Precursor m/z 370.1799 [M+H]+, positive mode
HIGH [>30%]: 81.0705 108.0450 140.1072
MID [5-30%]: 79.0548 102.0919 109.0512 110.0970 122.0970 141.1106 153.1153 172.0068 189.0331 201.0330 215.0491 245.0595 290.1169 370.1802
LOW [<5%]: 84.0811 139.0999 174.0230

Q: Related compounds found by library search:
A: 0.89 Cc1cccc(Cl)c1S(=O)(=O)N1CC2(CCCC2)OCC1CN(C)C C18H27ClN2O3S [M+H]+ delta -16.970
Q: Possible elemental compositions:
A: C17H27N3O4S (+1.1 ppm), C15H32NO5PS (-3.4 ppm), C19H25F2NO4 (-6.9 ppm); 61 CHNOPSFCl formulas within 10 ppm
Q: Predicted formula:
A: C17H27N3O4S
Q: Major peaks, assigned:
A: 140.1072 C8H14NO+; 108.0450 C6H6NO+; 81.0705 C6H9+
Q: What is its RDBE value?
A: 6
Q: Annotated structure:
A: COc1cncc(S(=O)(=O)N2CC3(CCCC3)OCC2CN(C)C)c1
Q: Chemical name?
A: ({9-[(5-methoxypyridin-3-yl)sulfonyl]-6-oxa-9-azaspiro[4.5]decan-8-yl}methyl)dimethylamine
Q: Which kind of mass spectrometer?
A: Bruker timsTOF Pro 2
Q: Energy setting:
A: 40 eV
Q: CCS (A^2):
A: 184.2
